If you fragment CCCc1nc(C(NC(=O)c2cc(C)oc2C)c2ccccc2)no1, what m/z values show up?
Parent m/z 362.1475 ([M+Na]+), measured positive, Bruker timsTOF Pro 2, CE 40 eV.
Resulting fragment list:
major (above 30% of base peak) | 123.044 [C7H7O2+]
moderate (5-30%) | 135.045 [C8H7O2+] 146.022 [C6H5NNaO2+] 188.069
minor (below 5%) | 91.054 [C7H7+] 112.074 307.111 [C18H15N2O3+]
